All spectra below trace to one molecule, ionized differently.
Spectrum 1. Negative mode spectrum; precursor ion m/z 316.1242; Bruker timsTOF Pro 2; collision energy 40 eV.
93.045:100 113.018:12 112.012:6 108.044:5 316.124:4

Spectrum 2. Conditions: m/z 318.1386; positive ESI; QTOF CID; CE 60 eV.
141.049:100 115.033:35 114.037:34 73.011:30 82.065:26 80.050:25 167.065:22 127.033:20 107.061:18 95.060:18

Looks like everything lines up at 317.1315 from 316.1242 as [M-H]-; 317.1313 from 318.1386 as [M+H]+ neutral.
Question: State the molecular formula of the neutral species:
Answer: C15H19N5OS
Question: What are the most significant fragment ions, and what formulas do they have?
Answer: from the [M-H]- precursor, 113.018 C4H5N2S-; 112.012 C4H4N2S-; 108.044 C6H6NO-; 93.045 C5H5N2-
Question: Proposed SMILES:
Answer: C1CN(CC(=O)Nc2cccnc2)CCN1c1nc(C)cs1
Question: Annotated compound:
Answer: 2-[4-(4-methyl-1,3-thiazol-2-yl)piperazin-1-yl]-N-(pyridin-3-yl)acetamide
